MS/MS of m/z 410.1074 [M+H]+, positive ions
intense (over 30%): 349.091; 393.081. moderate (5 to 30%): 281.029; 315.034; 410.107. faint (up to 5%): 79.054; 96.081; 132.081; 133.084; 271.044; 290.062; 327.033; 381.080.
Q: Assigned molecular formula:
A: C19H18ClF2N3O3
Q: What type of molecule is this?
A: Quinolines and derivatives / Quinoline carboxylic acids
Q: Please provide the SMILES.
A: NC1CN(c2c(F)cc3c(=O)c(C(=O)O)cn(C4CC4F)c3c2Cl)CC12CC2
Q: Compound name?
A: Sitafloxacin
Q: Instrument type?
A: Orbitrap ID-X
Q: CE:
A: 20% (normalized)
